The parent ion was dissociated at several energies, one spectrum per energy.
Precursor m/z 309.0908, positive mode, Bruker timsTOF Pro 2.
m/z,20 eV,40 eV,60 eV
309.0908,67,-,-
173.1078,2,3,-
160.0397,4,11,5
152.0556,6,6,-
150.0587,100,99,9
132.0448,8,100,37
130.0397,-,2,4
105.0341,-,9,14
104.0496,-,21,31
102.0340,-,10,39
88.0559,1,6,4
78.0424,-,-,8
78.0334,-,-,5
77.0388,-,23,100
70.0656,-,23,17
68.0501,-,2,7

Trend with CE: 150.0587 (C5H12NO2S+) dominant early, 77.0388 (C6H5+) dominant late.
Q: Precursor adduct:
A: [M+H]+
Q: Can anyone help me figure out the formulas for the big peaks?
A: 160.0397 C9H6NO2+, 150.0587 C5H12NO2S+, 132.0448 C8H6NO+, 104.0496 C7H6N+, 102.0340 C7H4N+, 77.0388 C6H5+, 70.0656 C4H8N+
Q: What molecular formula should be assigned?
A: C14H16N2O4S
Q: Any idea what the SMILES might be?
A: S(C)(=O)(=O)C1CCN(C(=O)Cc2noc3ccccc23)C1
Q: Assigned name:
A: 2-(1,2-benzoxazol-3-yl)-1-(3-methanesulfonylpyrrolidin-1-yl)ethan-1-one
